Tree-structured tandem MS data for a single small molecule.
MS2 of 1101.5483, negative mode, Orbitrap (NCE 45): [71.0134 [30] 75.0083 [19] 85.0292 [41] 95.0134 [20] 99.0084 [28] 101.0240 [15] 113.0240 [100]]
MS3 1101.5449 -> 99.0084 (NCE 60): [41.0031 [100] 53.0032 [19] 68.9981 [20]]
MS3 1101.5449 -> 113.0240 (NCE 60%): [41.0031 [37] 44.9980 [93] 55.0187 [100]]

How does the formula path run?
C54H85O23- -(C50H82O20)-> C4H3O3-
C54H85O23- -(C49H80O20)-> C5H5O3-
Q: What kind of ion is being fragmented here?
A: [M-H]-
Q: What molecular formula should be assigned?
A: C54H86O23
Q: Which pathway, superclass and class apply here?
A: Terpenoids; Triterpenoids
Q: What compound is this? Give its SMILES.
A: C1C=C2C3CC(C)(C)CCC3(C(=O)OC3OC(CO)C(O)C(O)C3O)CCC2(C)C2(C)CCC3C(C)(C)C(OC4OC(C(=O)O)C(OC5OC(C)C(O)C(O)C5O)C(O)C4OC4OC(CO)C(O)C(O)C4O)CCC3(C)C12
Q: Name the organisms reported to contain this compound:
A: Schefflera arboricola
